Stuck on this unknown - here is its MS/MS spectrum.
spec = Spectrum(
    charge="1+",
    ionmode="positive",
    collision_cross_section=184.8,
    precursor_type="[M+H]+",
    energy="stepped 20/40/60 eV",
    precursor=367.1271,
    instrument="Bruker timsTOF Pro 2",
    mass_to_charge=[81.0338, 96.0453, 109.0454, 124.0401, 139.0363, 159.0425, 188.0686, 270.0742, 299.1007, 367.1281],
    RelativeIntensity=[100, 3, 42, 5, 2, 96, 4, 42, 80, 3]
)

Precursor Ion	C18H18F3N2O3+
Formula	C18H17F3N2O3
Smiles	O=C(NC(c1ccccc1)C(F)(F)F)C1CC(=O)N(Cc2ccco2)C1
